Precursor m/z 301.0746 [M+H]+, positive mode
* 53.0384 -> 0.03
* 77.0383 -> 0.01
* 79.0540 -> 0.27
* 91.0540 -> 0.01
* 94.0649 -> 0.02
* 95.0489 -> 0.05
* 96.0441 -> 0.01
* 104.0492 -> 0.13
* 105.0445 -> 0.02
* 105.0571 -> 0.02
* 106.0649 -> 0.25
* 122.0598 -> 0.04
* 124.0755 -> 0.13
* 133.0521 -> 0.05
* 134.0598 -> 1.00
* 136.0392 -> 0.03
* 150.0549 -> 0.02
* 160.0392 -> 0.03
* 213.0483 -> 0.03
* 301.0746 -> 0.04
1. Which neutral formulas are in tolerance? C9H13ClN8S (+0.3 ppm), C13H16O6S (+1.9 ppm), C16H13ClN2O2 (+2.6 ppm), C7H14F5N2O3P (+3.7 ppm); 25 CHNOPSFCl formulas within 5 ppm
2. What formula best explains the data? C16H13ClN2O2
3. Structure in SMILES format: Cc1ccc2oc(C(=O)Nc3cccc(Cl)c3C)cc2n1
4. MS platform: Orbitrap ID-X
5. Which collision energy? 60% (normalized)
